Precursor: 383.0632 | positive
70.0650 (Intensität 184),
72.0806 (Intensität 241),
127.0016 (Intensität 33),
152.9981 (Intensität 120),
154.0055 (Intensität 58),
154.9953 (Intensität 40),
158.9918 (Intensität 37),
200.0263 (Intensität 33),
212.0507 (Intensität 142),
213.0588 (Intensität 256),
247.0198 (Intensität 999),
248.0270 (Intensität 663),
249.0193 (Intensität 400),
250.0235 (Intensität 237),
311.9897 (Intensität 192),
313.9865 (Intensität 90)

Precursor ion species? [M+H]+. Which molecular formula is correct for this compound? C17H16ClFN2O3S. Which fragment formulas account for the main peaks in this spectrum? 311.9897 C13H8ClFNO3S+, 158.9918 C6H4FO2S+, 154.0055 C7H5ClNO+, 72.0806 C4H10N+, 70.0650 C4H8N+. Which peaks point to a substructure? 70.0650 = pyrrolinium (proline/pyrrolidine immonium). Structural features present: amide, aniline nitrogen, sulfonamide, benzene ring, pyrrolidine, aryl fluoride, aryl chloride. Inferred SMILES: O=C(c1ccc(Cl)cc1NS(=O)(=O)c1ccccc1F)N1CCCC1. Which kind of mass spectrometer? Bruker timsTOF Pro 2. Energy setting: 40 eV. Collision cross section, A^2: 178.1.
